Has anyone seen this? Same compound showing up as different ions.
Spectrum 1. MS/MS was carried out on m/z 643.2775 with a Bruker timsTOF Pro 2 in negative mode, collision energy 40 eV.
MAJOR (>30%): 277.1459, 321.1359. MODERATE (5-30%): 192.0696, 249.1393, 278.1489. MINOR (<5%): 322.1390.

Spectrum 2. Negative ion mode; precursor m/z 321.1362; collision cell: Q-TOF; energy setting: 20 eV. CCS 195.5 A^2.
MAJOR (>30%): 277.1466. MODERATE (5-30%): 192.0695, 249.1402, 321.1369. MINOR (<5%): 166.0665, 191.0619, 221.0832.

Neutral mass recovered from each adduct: 322.1424 from 643.2775 as [2M-H]-; 322.1435 from 321.1362 as [M-H]-.
1. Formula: C18H18N4O2
2. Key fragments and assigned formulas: from the [2M-H]- precursor, 321.1359 C18H17N4O2-, 277.1459 C17H17N4-
3. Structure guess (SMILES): c1(C=Cc2cn(C(C)(C)C)nn2)cc(C(=O)O)c2ccccc2n1
